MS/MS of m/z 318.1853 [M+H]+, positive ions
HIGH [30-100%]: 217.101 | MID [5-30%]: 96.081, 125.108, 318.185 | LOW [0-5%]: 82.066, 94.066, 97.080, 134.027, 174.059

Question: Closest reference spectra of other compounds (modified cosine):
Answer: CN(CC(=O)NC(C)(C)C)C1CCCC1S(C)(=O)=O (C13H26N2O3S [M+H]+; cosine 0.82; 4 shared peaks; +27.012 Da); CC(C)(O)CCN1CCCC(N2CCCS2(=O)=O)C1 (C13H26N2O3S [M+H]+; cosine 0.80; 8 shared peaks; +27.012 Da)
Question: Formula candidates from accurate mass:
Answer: C14H25ClFN5 (-0.7 ppm), C12H21F2N7O (+1.4 ppm), C14H27N3O3S (+2.2 ppm), C15H20FN7 (+5.0 ppm), C14H24FN3O4 (+9.3 ppm); 21 CHNOPSFCl formulas within 10 ppm
Question: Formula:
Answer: C14H27N3O3S
Question: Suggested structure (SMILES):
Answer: CCN(CC)C(=O)C(C)N1CCC(N2CCCS2(=O)=O)C1
Question: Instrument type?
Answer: Bruker timsTOF Pro 2
Question: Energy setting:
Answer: 20/40/60 eV combined
Question: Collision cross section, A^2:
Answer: 172.0
